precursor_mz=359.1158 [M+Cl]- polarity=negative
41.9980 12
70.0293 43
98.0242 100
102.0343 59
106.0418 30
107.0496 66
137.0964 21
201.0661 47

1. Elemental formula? C19H20N2O3
2. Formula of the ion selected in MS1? C19H20ClN2O3-
3. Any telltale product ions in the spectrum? 41.9980 = cyanate
4. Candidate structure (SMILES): COc1ccc(CC(C)(O)CNC(=O)c2cccc(C#N)c2)cc1
5. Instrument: Orbitrap ID-X
6. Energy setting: 60% (normalized)
